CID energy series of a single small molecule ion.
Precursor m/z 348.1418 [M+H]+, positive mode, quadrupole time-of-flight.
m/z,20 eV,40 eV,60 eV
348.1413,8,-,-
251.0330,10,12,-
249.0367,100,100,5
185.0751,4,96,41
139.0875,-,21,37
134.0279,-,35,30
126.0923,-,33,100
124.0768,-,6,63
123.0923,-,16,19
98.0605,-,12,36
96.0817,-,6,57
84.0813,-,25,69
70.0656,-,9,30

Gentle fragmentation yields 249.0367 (C8H13N2O3S2+) as the main ion, while stronger fragmentation makes 126.0923 (C7H12NO+) the main ion.
1. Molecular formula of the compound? C14H25N3O3S2
2. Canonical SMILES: O=C(C1CSCN1S(=O)(=O)N1CCCCCC1)N1CCCC1
3. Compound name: 1-{[4-(pyrrolidine-1-carbonyl)-1,3-thiazolidin-3-yl]sulfonyl}azepane
